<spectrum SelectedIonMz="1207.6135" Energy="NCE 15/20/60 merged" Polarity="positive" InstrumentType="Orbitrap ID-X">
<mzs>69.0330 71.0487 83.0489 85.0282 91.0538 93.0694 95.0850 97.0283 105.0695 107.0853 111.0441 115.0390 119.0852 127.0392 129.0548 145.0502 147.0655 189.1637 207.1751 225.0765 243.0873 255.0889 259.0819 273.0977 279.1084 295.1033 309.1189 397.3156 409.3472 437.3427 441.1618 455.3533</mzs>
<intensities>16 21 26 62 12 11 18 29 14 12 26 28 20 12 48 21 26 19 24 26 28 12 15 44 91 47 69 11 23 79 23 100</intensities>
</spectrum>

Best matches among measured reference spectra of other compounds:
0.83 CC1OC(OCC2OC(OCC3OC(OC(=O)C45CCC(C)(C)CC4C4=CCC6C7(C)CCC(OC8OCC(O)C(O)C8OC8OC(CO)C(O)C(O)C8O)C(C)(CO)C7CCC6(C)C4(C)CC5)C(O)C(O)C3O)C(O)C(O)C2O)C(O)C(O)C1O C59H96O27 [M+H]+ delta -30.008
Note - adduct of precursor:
[M+H]+
What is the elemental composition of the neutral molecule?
C58H94O26
MS2 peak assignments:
309.1189 C12H21O9+, 295.1033 C11H19O9+, 279.1084 C11H19O8+, 129.0548 C6H9O3+, 85.0282 C4H5O2+
So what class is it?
Lipids and lipid-like molecules / Prenol lipids
Name:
Fulvotomentoside A
Propose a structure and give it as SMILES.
CC1OC(OC2C(OC3CCC4(C)C(CCC5(C)C4CC=C4C6CC(C)(C)CCC6(C(=O)OC6OC(CO)C(OC7OC(CO)C(O)C(O)C7O)C(O)C6O)CCC45C)C3(C)CO)OCC(O)C2OC2OCC(O)C(O)C2O)C(O)C(O)C1O
